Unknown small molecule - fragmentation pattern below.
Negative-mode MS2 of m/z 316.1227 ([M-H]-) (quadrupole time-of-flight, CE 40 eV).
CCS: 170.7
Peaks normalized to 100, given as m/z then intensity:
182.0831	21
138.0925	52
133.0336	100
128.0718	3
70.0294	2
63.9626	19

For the [M-H]- case the neutral comes to 316.1227 + 1.0073 = 317.1300 Da.
10 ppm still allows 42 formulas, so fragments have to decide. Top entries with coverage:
C14H23NO5S +0.9 ppm, 100%
C8H24N5O4PS +4.1 ppm, 100%
C12H20FN5O2S -6.9 ppm, 100%
Coverage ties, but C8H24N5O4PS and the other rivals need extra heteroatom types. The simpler C14H23NO5S is right (+0.9 ppm; RDBE 4).
Working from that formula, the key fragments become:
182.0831 C9H12NO3-, loss of C5H10O2S
138.0925 C8H12NO-, loss of C6H10O4S
133.0336 C5H9O2S-, loss of C9H13NO3
128.0718 C6H10NO2-, loss of C8H12O3S
63.9626 O2S-, loss of C14H22NO3
Assign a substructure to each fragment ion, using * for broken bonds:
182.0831 *CCC(=O)N1CCCC(C(=O)O)C1
138.0925 *CCC(=O)N1CCCC(*)C1
133.0336 *S(=O)(=O)C1CCCC1
128.0718 *N1CCCC(C(=O)O)C1
Match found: C14H23NO5S / C(CC(=O)N1CCCC(C(=O)O)C1)S(=O)(=O)C1CCCC1
